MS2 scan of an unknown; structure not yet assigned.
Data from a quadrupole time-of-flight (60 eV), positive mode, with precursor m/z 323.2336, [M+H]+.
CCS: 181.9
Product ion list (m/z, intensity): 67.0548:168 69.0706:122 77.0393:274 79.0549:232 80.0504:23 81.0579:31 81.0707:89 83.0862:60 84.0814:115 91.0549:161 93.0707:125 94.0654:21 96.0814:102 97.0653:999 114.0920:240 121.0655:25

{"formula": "C18H30N2O3", "smiles": "CC1CCCC(CN2C(=O)CC(C3CCOCC3)NC2=O)C1C"}
